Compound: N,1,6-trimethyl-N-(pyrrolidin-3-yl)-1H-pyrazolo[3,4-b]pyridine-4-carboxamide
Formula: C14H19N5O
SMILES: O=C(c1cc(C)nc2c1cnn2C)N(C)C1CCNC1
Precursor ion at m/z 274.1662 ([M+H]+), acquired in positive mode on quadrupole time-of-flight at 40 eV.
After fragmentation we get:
peak	Peak m/z	Abundance	ion
1	92.050	2	C6H6N+
2	105.046	2
3	119.061	8
4	146.072	100	C8H8N3+
5	174.067	29	C9H8N3O+
6	205.110	3	C10H13N4O+
Collision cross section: 172.0
